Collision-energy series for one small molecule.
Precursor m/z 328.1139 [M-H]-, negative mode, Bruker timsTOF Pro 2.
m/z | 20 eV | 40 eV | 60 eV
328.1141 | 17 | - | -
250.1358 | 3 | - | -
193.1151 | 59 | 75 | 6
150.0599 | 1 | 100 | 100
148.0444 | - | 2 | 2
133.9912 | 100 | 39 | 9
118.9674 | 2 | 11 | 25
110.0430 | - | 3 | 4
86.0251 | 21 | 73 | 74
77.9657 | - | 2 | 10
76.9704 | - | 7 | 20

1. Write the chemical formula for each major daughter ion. 193.1151 C11H14FN2-; 133.9912 C3H4NO3S-; 118.9674 C2HNO3S-; 77.9657 NO2S-; 76.9704 CHO2S-
2. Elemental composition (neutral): C14H20FN3O3S
3. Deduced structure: CCCN1CCN(C(=O)CS(=O)(=O)NC)c2cc(F)ccc21
